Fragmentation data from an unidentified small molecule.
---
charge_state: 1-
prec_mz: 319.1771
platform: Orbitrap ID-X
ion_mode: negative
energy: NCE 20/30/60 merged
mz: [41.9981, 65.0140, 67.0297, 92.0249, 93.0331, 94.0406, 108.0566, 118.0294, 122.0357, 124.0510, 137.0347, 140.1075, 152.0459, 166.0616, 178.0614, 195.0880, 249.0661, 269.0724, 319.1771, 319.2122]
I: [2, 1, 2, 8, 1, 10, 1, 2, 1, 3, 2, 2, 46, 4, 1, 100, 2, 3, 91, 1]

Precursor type [M-H]-; M(neutral) = 319.1771 + 1.0073 = 320.1844 Da.
Exam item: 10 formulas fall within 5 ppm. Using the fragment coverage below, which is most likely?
C11H25ClN8O +1.2 ppm, 65%
C16H24N4O3 -1.4 ppm, 97%
C10H25N8O2P +1.8 ppm, 95%
C9H21FN10O2 +3.4 ppm, 96%
C16H24N4O3 explains the most fragment signal, so it is taken as the formula (-1.4 ppm, 7 rings plus double bonds).
Proposed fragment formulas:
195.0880 C8H11N4O2-, loss of C8H12O
166.0616 C7H8N3O2-, loss of C9H15NO
152.0459 C6H6N3O2-, loss of C10H17NO
94.0406 C4H4N3-, loss of C12H19NO3
92.0249 C4H2N3-, loss of C12H21NO3
Fragment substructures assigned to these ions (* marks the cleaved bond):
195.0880 *NCCNc1ccnc(C(=O)OC)n1
166.0616 *CNc1ccnc(C(=O)OC)n1
152.0459 *Nc1ccnc(C(=O)OC)n1
94.0406 *Nc1ccnc(*)n1
With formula C16H24N4O3, the structure that explains the spectrum is COC(=O)c1nccc(NCCNC(=O)CC2CCCCC2)n1.
